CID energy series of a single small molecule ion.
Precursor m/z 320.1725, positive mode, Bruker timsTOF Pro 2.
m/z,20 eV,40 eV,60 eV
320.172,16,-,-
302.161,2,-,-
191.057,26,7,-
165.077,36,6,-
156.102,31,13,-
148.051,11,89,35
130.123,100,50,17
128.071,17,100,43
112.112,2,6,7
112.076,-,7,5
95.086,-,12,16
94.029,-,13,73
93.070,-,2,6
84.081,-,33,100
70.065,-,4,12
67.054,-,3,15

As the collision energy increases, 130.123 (C7H16NO+) gives way to 84.081 (C5H10N+) as the dominant ion.
Question: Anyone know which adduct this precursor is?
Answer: [M+H]+
Question: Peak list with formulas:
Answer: 191.057 C8H7N4O2+, 165.077 C7H9N4O+, 156.102 C8H14NO2+, 148.051 C7H6N3O+, 130.123 C7H16NO+, 128.071 C6H10NO2+, 95.086 C7H11+, 94.029 C5H4NO+
Question: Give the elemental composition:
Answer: C15H21N5O3
Question: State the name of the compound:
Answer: N-{[3-(furan-2-yl)-1H-1,2,4-triazol-5-yl]methyl}-2-(2-hydroxyethyl)piperidine-1-carboxamide
Question: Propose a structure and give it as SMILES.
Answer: C1(CCO)CCCCN1C(=O)NCc1nc(-c2ccco2)n[nH]1
